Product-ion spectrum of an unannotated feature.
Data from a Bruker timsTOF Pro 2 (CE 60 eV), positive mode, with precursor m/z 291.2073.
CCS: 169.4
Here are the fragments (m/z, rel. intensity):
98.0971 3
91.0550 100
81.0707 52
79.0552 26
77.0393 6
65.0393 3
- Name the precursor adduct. [M+H]+
- If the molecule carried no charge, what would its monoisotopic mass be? 290.1994
- Precursor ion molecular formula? C17H27N2O2+
- Peak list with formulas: 91.0550 C7H7+, 81.0707 C6H9+, 79.0552 C6H7+, 77.0393 C6H5+
- Give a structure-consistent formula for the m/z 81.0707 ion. C6H9+
- Which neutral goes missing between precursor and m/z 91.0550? C10H20N2O2
- Characteristic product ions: 91.0550 = benzyl/tropylium, 77.0393 = phenyl
- State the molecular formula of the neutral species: C17H26N2O2
- How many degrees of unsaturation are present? 6
- What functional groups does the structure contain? alcohol; urea; benzene ring
- Elucidated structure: CCC(CNC(=O)NCC1CCC(O)C1)c1ccccc1
